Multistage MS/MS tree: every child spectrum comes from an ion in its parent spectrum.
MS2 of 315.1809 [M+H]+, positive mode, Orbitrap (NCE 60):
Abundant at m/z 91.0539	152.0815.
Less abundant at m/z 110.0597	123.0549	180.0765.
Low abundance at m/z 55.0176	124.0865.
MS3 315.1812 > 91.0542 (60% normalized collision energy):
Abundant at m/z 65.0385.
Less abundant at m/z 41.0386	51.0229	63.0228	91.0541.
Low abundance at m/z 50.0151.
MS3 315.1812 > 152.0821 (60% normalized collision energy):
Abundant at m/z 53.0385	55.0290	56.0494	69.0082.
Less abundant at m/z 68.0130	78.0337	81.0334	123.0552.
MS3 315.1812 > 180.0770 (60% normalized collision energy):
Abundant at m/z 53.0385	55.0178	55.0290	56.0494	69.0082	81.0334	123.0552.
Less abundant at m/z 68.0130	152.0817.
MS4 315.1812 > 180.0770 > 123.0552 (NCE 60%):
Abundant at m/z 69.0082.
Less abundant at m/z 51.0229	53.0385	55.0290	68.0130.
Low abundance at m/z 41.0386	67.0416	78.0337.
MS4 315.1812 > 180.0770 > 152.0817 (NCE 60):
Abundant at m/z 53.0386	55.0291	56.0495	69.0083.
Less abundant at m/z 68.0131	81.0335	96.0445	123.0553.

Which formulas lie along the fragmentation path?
C17H23N4O2+ -(C10H16N4O2)-> C7H7+
C17H23N4O2+ -(C10H13NO)-> C7H10N3O+
C17H23N4O2+ -(C9H13N)-> C8H10N3O2+ -(C2H3NO)-> C6H7N2O+
C17H23N4O2+ -(C9H13N)-> C8H10N3O2+ -(CO)-> C7H10N3O+
1. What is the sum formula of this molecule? C17H22N4O2
2. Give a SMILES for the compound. C(c1ccccc1)N(CC)C(=O)Cn1c(N)nc(CC)cc1=O
